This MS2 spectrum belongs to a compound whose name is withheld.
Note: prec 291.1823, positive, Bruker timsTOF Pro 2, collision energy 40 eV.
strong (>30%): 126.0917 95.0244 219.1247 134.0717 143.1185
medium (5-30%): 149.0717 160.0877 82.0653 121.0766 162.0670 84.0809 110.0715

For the [M+H]+ case the neutral comes to 291.1823 - 1.0073 = 290.1750 Da.
Mass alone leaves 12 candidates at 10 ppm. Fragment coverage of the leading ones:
C15H22N4O2 +2.6 ppm, 100%
C10H23ClN8 +5.5 ppm, 50%
C8H19FN10O +7.9 ppm, 81%
Fragment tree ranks C15H22N4O2 first (+2.6 ppm, RDBE 7).
Given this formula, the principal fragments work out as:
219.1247 C11H15N4O+, loss of C4H8O
160.0877 C9H10N3+, loss of C6H13NO2
149.0717 C8H9N2O+, loss of C7H14N2O
143.1185 C7H15N2O+, loss of C8H8N2O
134.0717 C7H8N3+, loss of C8H15NO2
126.0917 C7H12NO+, loss of C8H11N3O
95.0244 C4H3N2O+, loss of C11H20N2O
Formula C15H22N4O2 - structure CN1CCC(CNC(=O)c2ccnn2C2CCC2)CC1=O.
